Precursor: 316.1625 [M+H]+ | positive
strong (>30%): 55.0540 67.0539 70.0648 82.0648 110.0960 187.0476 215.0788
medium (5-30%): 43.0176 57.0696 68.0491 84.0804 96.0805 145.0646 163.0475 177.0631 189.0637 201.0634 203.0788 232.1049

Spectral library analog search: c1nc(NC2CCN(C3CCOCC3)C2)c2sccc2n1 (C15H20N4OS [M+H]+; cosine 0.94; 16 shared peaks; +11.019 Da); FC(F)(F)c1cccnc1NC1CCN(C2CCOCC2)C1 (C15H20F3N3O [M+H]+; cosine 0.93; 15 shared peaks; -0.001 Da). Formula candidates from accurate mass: C13H25N5S2 (+0.3 ppm), C9H22FN5O6 (-0.6 ppm), C13H17N9O (-1.2 ppm), C15H20F3N3O (-2.0 ppm), C11H27FN3O2PS (+2.1 ppm); 15 CHNOPSFCl formulas within 5 ppm. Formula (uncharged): C15H20F3N3O. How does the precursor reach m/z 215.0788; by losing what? C5H11NO. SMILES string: FC(F)(F)c1ccnc(NC2CCN(C3CCOCC3)C2)c1. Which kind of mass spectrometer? Orbitrap ID-X. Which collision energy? NCE 60.
